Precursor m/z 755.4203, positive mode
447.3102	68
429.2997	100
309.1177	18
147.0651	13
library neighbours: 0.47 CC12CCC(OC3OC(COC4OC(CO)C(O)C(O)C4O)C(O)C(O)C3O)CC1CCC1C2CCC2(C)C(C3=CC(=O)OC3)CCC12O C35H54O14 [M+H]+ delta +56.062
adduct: [M+H]+
formula: C39H62O14
precursor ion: C39H63O14+
fragments: 447.3102 C27H43O5+; 429.2997 C27H41O4+; 309.1177 C12H21O9+; 147.0651 C6H11O4+
class: Steroids and steroid derivatives
smiles: CC1CCC2(OC1)OC1CC3C4CC(=O)C5CC(OC6OC(CO)C(O)C(O)C6OC6OC(C)C(O)C(O)C6O)CCC5(C)C4CCC3(C)C1(O)C2C
name: 25(R)-3
instrument: Orbitrap ID-X
collision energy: NCE 15
